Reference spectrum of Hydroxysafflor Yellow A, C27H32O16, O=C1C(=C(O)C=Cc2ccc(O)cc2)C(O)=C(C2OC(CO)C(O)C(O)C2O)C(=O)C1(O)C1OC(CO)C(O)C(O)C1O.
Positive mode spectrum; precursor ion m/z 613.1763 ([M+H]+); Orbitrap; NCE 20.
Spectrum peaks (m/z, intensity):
Peak m/z: 147.044,211.024,289.072,301.072,313.067,331.082,355.082,433.115
RA: 55,100,40,64,82,96,58,52
ann: -,C9H7O6+,C15H13O6+,C16H13O6+,-,C17H15O7+,C19H15O7+,C21H21O10+
